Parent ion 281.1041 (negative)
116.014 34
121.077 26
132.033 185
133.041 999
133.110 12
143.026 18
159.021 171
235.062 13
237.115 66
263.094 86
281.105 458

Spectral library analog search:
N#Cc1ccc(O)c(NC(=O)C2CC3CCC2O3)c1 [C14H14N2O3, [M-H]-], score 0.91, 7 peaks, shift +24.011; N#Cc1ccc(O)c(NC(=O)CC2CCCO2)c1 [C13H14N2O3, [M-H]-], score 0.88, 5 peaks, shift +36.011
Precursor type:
[M-H]-
Formula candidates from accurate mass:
C15H14N4O2 (-1.1 ppm), C14H18O6 (+3.7 ppm), C8H11FN10O (+4.4 ppm); 27 CHNOPSFCl formulas within 10 ppm
Molecular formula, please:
C15H14N4O2
Structure, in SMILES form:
N#Cc1ccc(O)c(NC(=O)c2[nH]nc3c2CCCC3)c1
MS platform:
Bruker timsTOF Pro 2
Which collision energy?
stepped 20/40/60 eV
CCS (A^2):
167.0
